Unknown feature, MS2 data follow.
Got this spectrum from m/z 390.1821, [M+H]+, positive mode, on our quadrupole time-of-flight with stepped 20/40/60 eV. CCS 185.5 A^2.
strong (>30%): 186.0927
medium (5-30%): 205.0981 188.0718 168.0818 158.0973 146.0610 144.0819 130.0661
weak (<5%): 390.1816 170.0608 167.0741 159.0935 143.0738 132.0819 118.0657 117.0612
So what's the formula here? C23H23N3O3
Give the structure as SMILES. O=C(CCCc1c[nH]c2ccccc12)NC(Cc1c[nH]c2ccccc12)C(=O)O
So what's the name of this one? 3-(1H-indol-3-yl)-2-[4-(1H-indol-3-yl)butanamido]propanoic acid
